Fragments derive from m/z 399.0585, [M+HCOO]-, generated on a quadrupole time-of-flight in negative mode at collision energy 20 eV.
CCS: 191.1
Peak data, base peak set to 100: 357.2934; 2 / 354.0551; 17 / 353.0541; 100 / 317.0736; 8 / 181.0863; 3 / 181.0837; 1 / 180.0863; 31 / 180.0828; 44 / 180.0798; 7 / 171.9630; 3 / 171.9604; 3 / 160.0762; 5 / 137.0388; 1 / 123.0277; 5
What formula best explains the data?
C16H16ClFN2O2S
Name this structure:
N-[(5-chlorothiophen-2-yl)methyl]-2-(4-fluorophenyl)morpholine-4-carboxamide
Any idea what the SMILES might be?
O=C(NCc1ccc(Cl)s1)N1CCOC(c2ccc(F)cc2)C1
